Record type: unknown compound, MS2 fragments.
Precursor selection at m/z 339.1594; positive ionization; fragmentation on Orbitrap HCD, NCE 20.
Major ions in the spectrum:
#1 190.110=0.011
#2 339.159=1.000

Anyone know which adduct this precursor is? [M+H]+. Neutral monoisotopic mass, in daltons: 338.1525. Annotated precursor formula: C14H23N6O2S+. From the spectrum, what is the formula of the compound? C14H22N6O2S. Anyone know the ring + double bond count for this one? 7. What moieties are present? sulfonamide; piperazine. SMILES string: CCS(=O)(=O)N1CCN(c2nnc(-c3cccn3C)n2C)CC1.
